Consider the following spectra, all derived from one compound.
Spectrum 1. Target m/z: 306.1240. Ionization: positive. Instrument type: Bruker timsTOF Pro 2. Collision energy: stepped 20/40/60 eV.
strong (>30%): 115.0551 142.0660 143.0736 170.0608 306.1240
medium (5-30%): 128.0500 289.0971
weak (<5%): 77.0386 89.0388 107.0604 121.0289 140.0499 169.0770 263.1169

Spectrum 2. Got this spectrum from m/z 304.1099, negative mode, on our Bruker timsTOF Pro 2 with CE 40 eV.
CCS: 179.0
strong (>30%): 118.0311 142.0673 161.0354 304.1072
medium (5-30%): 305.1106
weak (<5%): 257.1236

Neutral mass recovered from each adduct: 305.1167 from 306.1240 as [M+H]+; 305.1172 from 304.1099 as [M-H]-.
{"formula": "C18H15N3O2", "fragments": "from the [M-H]- precursor, 161.0354 C8H5N2O2-, 142.0673 C10H8N-, 118.0311 C7H4NO-", "smiles": "Cc1ccc2cc(C(=O)Nc3ccc(C(N)=O)cc3)ccc2n1"}
